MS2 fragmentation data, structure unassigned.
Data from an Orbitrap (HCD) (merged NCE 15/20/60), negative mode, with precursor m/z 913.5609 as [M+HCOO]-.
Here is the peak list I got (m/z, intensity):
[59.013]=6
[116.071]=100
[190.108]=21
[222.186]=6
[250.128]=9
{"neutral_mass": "868.5660", "precursor_ion": "C47H81N2O15-", "fragments": "190.108 C8H16NO4-; 116.071 C5H10NO2-; 59.013 C2H3O2-", "diagnostic_ions": "59.013 = acetate or sugar cross-ring ion", "formula": "C46H80N2O13", "rdbe": "8", "class": "Organooxygen compounds / Carbohydrates and carbohydrate conjugates", "groups": "lactone; ketone; alcohol; methoxy; tertiary amine; piperidine", "smiles": "CCC1OC(=O)CC(O)C(C)C(OC2OC(C)C(O)C(N(C)C)C2O)C(CCN2CC(C)CC(C)C2)CC(C)C(=O)C=CC(C)=CC1COC1OC(C)C(O)C(OC)C1OC", "name": "Tilmicosin"}
